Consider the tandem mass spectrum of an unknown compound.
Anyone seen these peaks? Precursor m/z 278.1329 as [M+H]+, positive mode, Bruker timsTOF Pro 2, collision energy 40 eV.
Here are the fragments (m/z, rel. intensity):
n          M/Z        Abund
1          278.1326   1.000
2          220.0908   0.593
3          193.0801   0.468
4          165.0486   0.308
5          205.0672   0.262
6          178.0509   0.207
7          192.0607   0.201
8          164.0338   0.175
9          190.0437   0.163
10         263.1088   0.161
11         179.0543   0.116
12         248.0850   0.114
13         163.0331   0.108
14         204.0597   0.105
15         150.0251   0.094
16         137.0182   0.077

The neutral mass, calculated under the [M+H]+ assumption, is 278.1329 - 1.0073 = 277.1256 Da.
There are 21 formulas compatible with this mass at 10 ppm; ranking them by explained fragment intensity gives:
C14H19N3OS +2.7 ppm, 88%
C7H16FN9S +8.2 ppm, 84%
C12H24NO2PS -3.3 ppm, 76%
C11H17F2N3O3 +6.6 ppm, 75%
Taking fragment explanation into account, C14H19N3OS ranks highest (+2.7 ppm; RDBE 7).
Key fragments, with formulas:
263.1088 C13H17N3OS+, loss of a methyl radical (CH3)
248.0850 C12H14N3OS+, loss of C2H6
220.0908 C11H14N3S+, loss of C3H6O
204.0597 C10H10N3S+, loss of C4H10O
192.0607 C9H10N3S+, loss of C5H10O
190.0437 C9H8N3S+, loss of C5H12O
165.0486 C8H9N2S+, loss of C6H11NO
163.0331 C8H7N2S+, loss of C6H13NO
150.0251 C7H6N2S+, loss of C7H14NO
Matched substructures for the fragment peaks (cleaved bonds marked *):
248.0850 *c1cc2c(N3CC(C)OC(C)C3)ncnc2s1
204.0597 *CN(C*)c1ncnc2sc(CC)cc12
165.0486 *c1ncnc2sc(CC)cc12
163.0331 *c1ncnc2sc(CC)cc12
Taken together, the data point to 4-{6-ethylthieno[2,3-d]pyrimidin-4-yl}-2,6-dimethylmorpholine (C14H19N3OS; CCc1cc2c(N3CC(C)OC(C)C3)ncnc2s1).
